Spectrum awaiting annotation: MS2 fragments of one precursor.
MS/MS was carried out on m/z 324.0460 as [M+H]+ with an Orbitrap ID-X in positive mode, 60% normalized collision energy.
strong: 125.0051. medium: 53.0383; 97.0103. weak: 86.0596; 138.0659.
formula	C15H14ClNO3S
smiles	Cc1ccsc1C(=O)OCC(=O)NCc1cccc(Cl)c1
